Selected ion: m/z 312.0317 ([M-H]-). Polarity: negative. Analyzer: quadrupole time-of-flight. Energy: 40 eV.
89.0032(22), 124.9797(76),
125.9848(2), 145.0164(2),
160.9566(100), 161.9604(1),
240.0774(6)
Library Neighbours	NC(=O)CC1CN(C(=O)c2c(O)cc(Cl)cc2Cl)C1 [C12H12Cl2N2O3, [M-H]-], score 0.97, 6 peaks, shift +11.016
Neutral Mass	313.0385
Formula	C13H13Cl2N3O2
Fragments	160.9566 C6H3Cl2O-, 124.9797 C6H2ClO-, 89.0032 C6HO-
Smiles	Cn1cc(CCNC(=O)c2c(O)cc(Cl)cc2Cl)cn1
